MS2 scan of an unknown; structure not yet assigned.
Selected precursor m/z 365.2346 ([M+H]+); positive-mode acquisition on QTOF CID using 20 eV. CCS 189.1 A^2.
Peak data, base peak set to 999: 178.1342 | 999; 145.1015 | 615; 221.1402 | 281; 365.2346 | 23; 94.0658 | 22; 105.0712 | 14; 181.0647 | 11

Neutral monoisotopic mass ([M+H]+): 365.2346 - 1.0073 = 364.2273 Da
formula_candidates=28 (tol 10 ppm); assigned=C22H28N4O; error=+2.8 ppm; rdbe=11
Going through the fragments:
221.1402 C11H17N4O+, loss of C11H12
178.1342 C10H16N3+, loss of C12H13NO
145.1015 C11H13+, loss of C11H16N4O
Matched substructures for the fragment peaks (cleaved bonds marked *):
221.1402 *NC(=O)N1CCN(Cc2cccnc2)CC1
178.1342 *N1CCN(Cc2cccnc2)CC1
145.1015 *C1CCCc2ccc(C)cc21
Compound: Cc1ccc2c(c1)C(NC(=O)N1CCN(Cc3cccnc3)CC1)CCC2; Formula: C22H28N4O
